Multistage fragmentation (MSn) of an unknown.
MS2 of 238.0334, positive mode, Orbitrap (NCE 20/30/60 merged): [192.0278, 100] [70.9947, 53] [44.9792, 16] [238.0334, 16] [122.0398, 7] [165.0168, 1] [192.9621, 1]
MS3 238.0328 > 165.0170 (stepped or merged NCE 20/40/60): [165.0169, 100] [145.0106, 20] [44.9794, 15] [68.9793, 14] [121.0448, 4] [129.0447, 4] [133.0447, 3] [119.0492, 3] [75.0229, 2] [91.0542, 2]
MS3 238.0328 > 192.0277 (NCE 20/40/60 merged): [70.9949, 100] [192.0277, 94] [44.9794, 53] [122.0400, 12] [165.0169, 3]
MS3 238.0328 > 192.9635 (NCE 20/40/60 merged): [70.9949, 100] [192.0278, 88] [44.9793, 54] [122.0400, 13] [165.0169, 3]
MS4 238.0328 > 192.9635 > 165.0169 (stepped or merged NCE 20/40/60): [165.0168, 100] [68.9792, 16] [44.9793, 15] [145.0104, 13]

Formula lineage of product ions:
C11H9FNO2S+ -(CH2O2)-> C10H7FNS+
In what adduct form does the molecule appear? [M+H]+. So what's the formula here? C11H8FNO2S. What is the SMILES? OC(=O)Cc1csc(-c2ccc(F)cc2)n1.
